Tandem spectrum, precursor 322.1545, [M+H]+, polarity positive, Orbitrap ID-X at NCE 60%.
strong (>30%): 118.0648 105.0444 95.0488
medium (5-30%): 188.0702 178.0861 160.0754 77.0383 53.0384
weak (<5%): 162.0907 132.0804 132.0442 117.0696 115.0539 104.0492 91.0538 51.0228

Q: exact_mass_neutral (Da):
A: 321.1477
Q: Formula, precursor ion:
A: C19H20N3O2+
Q: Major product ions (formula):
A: 188.0702 C11H10NO2+; 160.0754 C10H10NO+; 118.0648 C8H8N+; 105.0444 C6H5N2+; 77.0383 C6H5+
Q: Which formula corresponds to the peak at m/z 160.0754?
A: C10H10NO+
Q: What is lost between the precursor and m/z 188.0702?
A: C8H10N2
Q: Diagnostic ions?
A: 77.0383 = phenyl
Q: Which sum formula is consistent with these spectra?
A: C19H19N3O2
Q: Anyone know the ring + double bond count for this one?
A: 12
Q: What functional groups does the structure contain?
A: amide; lactam; benzene ring
Q: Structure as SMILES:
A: CC(=NNC(=O)c1cccc(N2CCCC2=O)c1)c1ccccc1
Q: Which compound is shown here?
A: 3-(2-oxo-1-pyrrolidinyl)-N'-(1-phenylethylidene)benzohydrazide
